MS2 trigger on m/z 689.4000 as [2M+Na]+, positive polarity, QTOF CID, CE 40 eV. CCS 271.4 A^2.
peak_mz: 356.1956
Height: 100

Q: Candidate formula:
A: C18H27N3O3
Q: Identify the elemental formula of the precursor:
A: C36H54N6NaO6+
